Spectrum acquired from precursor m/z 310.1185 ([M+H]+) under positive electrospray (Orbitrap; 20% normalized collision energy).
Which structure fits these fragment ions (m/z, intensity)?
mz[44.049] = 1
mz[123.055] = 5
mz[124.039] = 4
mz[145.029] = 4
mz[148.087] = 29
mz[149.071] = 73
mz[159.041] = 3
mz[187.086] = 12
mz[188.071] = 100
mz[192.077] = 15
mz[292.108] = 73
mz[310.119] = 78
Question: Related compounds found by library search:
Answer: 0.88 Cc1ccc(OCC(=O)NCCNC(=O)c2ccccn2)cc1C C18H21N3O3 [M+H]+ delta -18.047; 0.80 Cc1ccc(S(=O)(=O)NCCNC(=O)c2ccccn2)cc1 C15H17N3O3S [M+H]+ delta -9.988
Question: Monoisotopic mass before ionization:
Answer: 309.1113
Question: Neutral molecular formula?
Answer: C17H15N3O3
Question: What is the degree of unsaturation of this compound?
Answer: 12
Question: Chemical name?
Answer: N-{2-[(1-benzofuran-2-ylcarbonyl)amino]ethyl}-2-pyridinecarboxamide
Question: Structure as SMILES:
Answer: O=C(NCCNC(=O)c1cc2ccccc2o1)c1ccccn1
